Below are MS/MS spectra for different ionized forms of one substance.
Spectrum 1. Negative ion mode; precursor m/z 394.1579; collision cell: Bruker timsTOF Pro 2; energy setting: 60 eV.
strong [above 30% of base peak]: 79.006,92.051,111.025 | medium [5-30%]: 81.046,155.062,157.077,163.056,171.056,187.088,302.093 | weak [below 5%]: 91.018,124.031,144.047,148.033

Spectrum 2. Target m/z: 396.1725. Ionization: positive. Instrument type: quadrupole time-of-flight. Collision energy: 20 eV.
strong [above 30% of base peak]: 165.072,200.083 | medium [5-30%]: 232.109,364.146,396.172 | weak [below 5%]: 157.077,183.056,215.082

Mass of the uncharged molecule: 395.1652 from 394.1579 as [M-H]-, 395.1652 from 396.1725 as [M+H]+.
Elemental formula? C22H22FN3O3. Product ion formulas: from the [M+H]+ precursor, 364.146 C21H19FN3O2+, 165.072 C10H10FO+. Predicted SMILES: COCc1c(C(=O)NC2CCCOc3cc(F)ccc32)cnn1-c1ccccc1.
